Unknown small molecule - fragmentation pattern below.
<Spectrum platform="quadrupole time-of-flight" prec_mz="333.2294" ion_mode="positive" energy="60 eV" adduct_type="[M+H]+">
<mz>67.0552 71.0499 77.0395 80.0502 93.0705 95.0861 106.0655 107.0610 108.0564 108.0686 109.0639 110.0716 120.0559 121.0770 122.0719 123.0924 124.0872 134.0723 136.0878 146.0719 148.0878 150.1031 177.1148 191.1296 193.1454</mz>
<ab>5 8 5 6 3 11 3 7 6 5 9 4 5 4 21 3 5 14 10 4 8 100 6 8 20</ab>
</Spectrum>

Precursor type [M+H]+; M(neutral) = 333.2294 - 1.0073 = 332.2221 Da.
Filtering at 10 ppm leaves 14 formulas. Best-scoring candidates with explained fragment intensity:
C11H28N10S +0.6 ppm, 79%
C15H29FN4O3 -0.7 ppm, 20%
C18H28N4O2 +2.7 ppm, 98%
C11H25FN10O +7.3 ppm, 82%
C13H26F2N8 -8.2 ppm, 79%
Top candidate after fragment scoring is C18H28N4O2 at +2.7 ppm with RDBE 7.
With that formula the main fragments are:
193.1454 C10H17N4+, loss of C8H12O2
150.1031 C8H12N3+, loss of C10H17NO2
148.0878 C8H10N3+, loss of C10H19NO2
136.0878 C7H10N3+, loss of C11H19NO2
134.0723 C7H8N3+, loss of C11H21NO2
122.0719 C6H8N3+, loss of C12H21NO2
109.0639 C7H9O+, loss of C11H20N4O
95.0861 C7H11+, loss of C11H18N4O2
71.0499 C4H7O+, loss of C14H22N4O
Result: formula C18H28N4O2, SMILES CCC1OCCCC1C(=O)N1CCN(c2cc(C3CC3)n[nH]2)CC1
